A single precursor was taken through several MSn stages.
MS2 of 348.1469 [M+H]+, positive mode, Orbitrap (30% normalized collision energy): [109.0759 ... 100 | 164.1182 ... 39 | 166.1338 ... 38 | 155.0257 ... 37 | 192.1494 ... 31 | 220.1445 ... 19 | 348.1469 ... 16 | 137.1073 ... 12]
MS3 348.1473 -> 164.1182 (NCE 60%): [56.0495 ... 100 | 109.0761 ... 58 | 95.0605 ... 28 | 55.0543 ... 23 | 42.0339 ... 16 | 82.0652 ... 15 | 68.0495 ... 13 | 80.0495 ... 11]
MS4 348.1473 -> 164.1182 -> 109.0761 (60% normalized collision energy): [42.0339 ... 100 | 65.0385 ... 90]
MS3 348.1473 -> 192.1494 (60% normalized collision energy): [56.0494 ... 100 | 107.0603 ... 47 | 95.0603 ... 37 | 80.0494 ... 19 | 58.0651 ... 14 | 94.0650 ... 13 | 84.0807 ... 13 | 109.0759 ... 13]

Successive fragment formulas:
C18H23ClN3O2+ -(C9H9ClO2)-> C9H14N3+ -(C3H5N)-> C6H9N2+
C18H23ClN3O2+ -(C7H5ClO2)-> C11H18N3+
Q: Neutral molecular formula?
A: C18H22ClN3O2
Q: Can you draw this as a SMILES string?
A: CC(Oc1ccccc1Cl)C(=O)N1CCC(c2ccnn2C)CC1
